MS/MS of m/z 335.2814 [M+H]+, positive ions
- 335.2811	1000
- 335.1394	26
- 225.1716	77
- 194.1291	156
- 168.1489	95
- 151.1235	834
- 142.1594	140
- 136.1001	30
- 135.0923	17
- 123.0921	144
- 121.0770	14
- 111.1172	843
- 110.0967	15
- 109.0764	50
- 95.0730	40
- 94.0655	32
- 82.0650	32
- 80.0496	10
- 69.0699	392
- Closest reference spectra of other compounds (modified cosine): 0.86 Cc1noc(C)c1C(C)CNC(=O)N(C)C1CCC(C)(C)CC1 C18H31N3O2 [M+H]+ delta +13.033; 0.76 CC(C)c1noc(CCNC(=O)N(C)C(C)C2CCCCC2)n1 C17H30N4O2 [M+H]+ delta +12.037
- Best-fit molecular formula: C19H34N4O
- Report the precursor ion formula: C19H35N4O+
- Assign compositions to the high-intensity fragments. 151.1235 C9H15N2+, 111.1172 C8H15+, 69.0699 C5H9+
- Give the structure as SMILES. C(C)(C1CCCCC1)N(C)C(=O)NC(C)Cc1c(C)nn(C)c1C
- Instrument: Bruker timsTOF Pro 2
- Energy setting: stepped 20/40/60 eV
- Collision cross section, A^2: 184.5
